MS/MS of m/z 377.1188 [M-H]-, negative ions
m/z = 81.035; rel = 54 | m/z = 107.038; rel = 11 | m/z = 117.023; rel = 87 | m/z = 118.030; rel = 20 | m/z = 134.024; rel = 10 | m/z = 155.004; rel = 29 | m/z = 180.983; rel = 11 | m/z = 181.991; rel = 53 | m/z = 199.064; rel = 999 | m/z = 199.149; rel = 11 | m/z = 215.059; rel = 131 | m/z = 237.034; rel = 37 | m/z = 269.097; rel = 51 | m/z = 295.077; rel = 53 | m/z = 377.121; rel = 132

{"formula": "C18H22N2O5S", "groups": "amide; sulfonamide; benzene ring; morpholine; furan", "smiles": "Cc1ccc(C(=O)Nc2ccc(S(=O)(=O)N3CC(C)OC(C)C3)cc2)o1", "instrument": "Bruker timsTOF Pro 2", "collision_energy": "40 eV", "ccs": "199.1"}
